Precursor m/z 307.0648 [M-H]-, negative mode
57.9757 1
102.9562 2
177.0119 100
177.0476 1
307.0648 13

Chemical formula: C16H12N4OS. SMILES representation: O=c1nc(SCc2nc3ccccc3[nH]2)[nH]c2ccccc12. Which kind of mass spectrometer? Orbitrap ID-X. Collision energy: 20% (normalized).
